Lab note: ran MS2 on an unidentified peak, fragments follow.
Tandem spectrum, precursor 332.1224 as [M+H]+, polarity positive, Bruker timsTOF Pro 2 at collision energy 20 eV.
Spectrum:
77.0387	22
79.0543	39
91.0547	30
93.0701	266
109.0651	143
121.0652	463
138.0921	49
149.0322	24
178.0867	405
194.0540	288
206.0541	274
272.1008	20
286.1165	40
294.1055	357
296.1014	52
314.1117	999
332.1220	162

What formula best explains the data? C14H16F3N3O3
Present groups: carboxylic acid, amide, piperidine, pyrazole, trifluoromethyl
Resolved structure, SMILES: O=C(O)C1CC12CCN(C(=O)Cn1ccc(C(F)(F)F)n1)CC2
